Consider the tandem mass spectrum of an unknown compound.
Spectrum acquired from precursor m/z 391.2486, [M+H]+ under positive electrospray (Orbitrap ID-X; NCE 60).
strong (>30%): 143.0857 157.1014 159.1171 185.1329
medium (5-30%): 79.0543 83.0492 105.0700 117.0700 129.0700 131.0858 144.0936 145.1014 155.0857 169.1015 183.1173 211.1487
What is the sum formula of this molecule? C23H34O5. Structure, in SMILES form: CCC(C)C(=O)OC1CCC=C2C=CC(C)C(CCC3CC(O)CC(=O)O3)C21. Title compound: Mevastatin. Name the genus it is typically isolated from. Penicillium.
